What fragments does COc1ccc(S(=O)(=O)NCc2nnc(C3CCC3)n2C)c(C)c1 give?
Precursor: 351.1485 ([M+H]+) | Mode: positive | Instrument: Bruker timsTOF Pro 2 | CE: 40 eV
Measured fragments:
BIG PEAKS (over 30%)	121.0654 [C8H9O+] 122.0718 [C6H8N3+] 137.0833 [C6H9N4+] 150.1033 [C8H12N3+] 185.0274 [C8H9O3S+] 323.1177 [C14H19N4O3S+]
MID-SIZE PEAKS (5 to 30%)	91.0552 [C7H7+] 110.0721 [C5H8N3+] 123.0700 137.0604 165.1143 [C8H13N4+] 351.1499 [C16H23N4O3S+]
CCS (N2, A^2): 185.4
